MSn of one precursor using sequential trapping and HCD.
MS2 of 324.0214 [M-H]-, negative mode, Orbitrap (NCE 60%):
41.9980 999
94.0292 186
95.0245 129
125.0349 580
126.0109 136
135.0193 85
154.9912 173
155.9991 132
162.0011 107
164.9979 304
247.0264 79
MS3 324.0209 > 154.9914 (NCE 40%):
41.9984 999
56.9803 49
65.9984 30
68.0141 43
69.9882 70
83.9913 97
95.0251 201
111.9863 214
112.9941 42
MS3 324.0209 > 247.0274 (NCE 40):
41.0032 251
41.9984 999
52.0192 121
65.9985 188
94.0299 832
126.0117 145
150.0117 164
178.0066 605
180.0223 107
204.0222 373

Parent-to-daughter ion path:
C13H11ClN3O3S- -(C8H8ClNO)-> C5H3N2O2S-
1. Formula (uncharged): C13H12ClN3O3S
2. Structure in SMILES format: O=C(CSCc1cc(=O)[nH]c(=O)[nH]1)Nc1ccc(Cl)cc1
